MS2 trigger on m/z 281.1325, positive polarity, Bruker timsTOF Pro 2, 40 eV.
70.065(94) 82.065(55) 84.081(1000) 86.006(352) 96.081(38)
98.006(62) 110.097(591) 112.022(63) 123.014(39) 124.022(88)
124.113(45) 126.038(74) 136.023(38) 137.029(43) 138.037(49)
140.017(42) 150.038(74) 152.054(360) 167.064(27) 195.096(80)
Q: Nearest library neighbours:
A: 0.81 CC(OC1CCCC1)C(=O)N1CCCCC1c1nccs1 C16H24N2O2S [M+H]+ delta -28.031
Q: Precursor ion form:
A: [M+H]+
Q: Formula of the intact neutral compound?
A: C14H20N2O2S
Q: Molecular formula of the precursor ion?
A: C14H21N2O2S+
Q: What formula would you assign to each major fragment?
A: 152.054 C8H10NS+; 110.097 C7H12N+; 84.081 C5H10N+
Q: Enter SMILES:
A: C=CCOC(C)C(=O)N1CCCCC1c1nccs1
